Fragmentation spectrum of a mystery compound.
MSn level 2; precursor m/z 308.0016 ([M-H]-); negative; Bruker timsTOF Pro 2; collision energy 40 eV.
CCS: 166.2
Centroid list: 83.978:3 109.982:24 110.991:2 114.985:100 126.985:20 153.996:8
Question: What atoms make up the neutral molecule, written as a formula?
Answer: C11H8ClN5O2S
Question: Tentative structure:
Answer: Oc1nnc(SCc2nnc(-c3cccc(Cl)c3)o2)[nH]1
